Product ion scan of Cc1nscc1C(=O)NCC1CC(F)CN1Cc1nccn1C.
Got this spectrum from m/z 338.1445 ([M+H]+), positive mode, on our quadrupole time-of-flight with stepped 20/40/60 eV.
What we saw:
94.066 33
95.061 999
114.072 28 C6H9FN+
126.001 134 C5H4NOS+
256.092 50 C11H15FN3OS+
338.145 479 C15H21FN5OS+
Ion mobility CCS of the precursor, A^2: 174.5
